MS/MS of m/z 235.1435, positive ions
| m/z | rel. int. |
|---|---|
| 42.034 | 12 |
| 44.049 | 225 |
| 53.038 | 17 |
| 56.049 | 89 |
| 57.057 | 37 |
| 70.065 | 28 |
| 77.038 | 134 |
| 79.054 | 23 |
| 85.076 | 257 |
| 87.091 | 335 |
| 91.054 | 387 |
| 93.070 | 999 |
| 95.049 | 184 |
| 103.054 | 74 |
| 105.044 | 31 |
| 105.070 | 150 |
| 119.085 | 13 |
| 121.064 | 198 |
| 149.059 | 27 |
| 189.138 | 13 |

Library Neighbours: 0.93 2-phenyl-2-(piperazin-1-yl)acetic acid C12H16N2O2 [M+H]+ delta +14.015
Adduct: [M+H]+
Formula: C13H18N2O2
Precursor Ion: C13H19N2O2+
Fragments: 93.070 C7H9+, 91.054 C7H7+, 87.091 C4H11N2+, 85.076 C4H9N2+, 44.049 C2H6N+
Diagnostic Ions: 91.054 = benzyl/tropylium, 77.038 = phenyl
Groups: carboxylic acid; secondary amine; tertiary amine; benzene ring; piperazine
Smiles: Cc1cccc(C(C(=O)O)N2CCNCC2)c1
Instrument: Orbitrap ID-X
Collision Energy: NCE 60
